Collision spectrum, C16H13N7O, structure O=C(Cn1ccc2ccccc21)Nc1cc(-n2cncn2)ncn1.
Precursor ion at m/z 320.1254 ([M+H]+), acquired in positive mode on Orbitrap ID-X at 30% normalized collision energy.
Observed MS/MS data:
* 320.1248[28] "C16H14N7O+"
* 293.1144[12]
* 203.0674[29] "C8H7N6O+"
* 175.0726[12] "C7H7N6+"
* 163.0725[11] "C6H7N6+"
* 158.0598[26] "C10H8NO+"
* 130.0649[100] "C9H8N+"
* 118.0649[15] "C8H8N+"
